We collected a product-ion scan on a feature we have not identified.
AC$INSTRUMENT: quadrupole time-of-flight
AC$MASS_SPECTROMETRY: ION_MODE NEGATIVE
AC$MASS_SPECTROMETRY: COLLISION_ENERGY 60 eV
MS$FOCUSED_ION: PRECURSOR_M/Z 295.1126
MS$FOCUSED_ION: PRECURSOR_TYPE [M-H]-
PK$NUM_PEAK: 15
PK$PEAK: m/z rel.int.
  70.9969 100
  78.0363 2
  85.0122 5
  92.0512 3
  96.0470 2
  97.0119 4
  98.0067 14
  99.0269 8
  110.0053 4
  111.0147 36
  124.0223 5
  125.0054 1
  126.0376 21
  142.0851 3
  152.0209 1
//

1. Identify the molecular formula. C14H20N2O3S
2. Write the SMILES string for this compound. Cc1ncsc1CCC(=O)N1CCC(CC(=O)O)CC1
